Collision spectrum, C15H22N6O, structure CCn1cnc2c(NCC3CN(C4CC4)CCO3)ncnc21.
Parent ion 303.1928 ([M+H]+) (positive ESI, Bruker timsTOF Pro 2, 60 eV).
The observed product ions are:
148.063 [100.0] [C6H6N5+]
119.036 [63.7] [C5H3N4+]
121.051 [40.6] [C5H5N4+]
174.079 [36.8] [C8H8N5+]
176.092 [22.2]
188.094 [20.9] [C9H10N5+]
202.111 [12.9] [C10H12N5+]
160.062 [12.5] [C7H6N5+]
CCS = 174.1
